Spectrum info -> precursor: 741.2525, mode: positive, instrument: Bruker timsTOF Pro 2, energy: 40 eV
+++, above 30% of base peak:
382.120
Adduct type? [2M+Na]+. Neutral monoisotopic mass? 359.1304. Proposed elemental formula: C18H21N3O3S. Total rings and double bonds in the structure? 10.
